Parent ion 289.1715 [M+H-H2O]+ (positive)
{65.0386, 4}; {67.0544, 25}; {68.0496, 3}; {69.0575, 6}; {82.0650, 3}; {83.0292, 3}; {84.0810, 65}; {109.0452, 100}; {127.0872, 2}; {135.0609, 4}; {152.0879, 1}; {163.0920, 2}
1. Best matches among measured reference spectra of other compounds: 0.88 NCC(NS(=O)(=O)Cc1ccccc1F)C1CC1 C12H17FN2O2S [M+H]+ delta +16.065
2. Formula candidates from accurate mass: C18H27O2P (-0.3 ppm), C17H23FN2O2 (+1.4 ppm), C14H24F2N2O3 (-2.3 ppm); 17 CHNOPSFCl formulas within 10 ppm
3. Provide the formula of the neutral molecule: C17H23FN2O2
4. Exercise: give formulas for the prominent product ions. 135.0609 C9H8F+, 109.0452 C7H6F+, 84.0810 C5H10N+, 69.0575 C4H7N+, 67.0544 C5H7+
5. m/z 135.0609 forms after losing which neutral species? C8H14N2O
6. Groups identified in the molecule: alcohol, urea, benzene ring, aryl fluoride
7. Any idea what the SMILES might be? O=C(NCC(O)C1CC1)NCC1(c2ccc(F)cc2)CCC1
8. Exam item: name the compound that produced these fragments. 3-(2-cyclopropyl-2-hydroxyethyl)-1-{[1-(4-fluorophenyl)cyclobutyl]methyl}urea
9. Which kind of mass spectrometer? Bruker timsTOF Pro 2
10. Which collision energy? 40 eV
11. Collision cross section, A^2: 166.1
